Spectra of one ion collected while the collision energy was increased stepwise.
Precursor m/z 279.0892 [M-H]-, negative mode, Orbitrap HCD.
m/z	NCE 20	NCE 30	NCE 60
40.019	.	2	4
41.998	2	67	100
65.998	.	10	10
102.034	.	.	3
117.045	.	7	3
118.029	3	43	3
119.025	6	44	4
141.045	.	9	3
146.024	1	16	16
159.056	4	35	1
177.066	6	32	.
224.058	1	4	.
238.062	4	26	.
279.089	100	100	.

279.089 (C15H11N4O2-) dominates at low energy and 41.998 (CNO-) at high energy.
1. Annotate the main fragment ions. 159.056 C9H7N2O-, 119.025 C6H3N2O-, 118.029 C7H4NO-, 65.998 C3NO-, 41.998 CNO-
2. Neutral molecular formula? C15H12N4O2
3. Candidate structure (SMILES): Cc1noc(-c2ccccc2C(=O)Nc2ccncc2)n1
